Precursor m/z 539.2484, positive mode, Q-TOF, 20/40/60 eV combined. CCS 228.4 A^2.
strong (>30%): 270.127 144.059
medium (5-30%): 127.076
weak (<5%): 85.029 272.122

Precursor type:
[2M+H]+
How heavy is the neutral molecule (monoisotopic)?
269.1198
Formula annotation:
C12H19N3O2S
Write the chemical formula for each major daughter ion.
270.127 C12H20N3O2S+; 144.059 C5H10N3S+; 85.029 C4H5O2+
Substructures:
amide
Q: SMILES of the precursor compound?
CC(C)c1nnc(NC(=O)CCC2CCCO2)s1
Putative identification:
3-(oxolan-2-yl)-N-[5-(propan-2-yl)-1,3,4-thiadiazol-2-yl]propanamide
